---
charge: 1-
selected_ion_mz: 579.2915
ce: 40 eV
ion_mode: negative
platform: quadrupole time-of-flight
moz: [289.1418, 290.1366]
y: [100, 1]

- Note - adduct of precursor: [2M-H]-
- What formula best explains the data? C13H18N6O2
- What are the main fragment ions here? 289.1418 C13H17N6O2-
